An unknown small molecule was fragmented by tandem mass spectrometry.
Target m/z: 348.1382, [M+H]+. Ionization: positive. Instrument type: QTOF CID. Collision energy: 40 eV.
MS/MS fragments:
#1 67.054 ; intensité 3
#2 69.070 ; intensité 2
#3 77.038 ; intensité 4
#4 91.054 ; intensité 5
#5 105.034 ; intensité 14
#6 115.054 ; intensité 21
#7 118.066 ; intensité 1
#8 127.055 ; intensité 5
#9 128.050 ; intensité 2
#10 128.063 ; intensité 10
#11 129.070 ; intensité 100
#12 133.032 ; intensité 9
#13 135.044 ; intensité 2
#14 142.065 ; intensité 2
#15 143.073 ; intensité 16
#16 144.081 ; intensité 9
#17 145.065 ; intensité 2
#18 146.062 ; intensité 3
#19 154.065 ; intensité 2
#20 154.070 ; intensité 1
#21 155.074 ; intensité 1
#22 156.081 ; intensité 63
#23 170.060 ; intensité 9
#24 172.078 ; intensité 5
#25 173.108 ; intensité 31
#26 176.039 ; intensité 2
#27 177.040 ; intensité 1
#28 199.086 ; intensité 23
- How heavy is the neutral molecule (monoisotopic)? 347.1304
- Which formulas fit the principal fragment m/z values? 199.086 C12H11N2O+, 173.108 C11H13N2+, 156.081 C11H10N+, 129.070 C10H9+, 115.054 C9H7+
- Which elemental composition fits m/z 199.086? C12H11N2O+
- Give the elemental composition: C17H21N3O3S
- How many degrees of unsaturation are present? 9
- Which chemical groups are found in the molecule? sulfone, nitrile, urea, benzene ring, pyrrolidine
- Predicted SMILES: N#CC1CN(C(=O)NCC2CCCS2(=O)=O)CC1c1ccccc1
